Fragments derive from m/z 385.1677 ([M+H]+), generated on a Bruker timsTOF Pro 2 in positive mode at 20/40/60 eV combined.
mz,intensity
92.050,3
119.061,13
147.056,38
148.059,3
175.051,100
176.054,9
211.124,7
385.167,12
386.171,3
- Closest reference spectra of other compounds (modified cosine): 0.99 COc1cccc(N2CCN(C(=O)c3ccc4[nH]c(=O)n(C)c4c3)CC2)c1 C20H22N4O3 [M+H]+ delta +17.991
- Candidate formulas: C13H21FN10OS (-0.1 ppm), C20H21FN4O3 (+1.7 ppm), C10H25FN10OS2 (-8.9 ppm), C16H25FN6S2 (+9.9 ppm); 97 CHNOPSFCl formulas within 10 ppm
- Molecular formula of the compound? C20H21FN4O3
- Composition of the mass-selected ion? C20H22FN4O3+
- Assign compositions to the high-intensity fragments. 175.051 C9H7N2O2+, 147.056 C8H7N2O+, 119.061 C7H7N2+
- Unsaturation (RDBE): 12
- Structure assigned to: 6-[4-(4-fluoro-2-methoxyphenyl)piperazine-1-carbonyl]-1-methyl-2,3-dihydro-1H-1,3-benzodiazol-2-one
- Deduced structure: COc1cc(F)ccc1N1CCN(C(=O)c2ccc3[nH]c(=O)n(C)c3c2)CC1
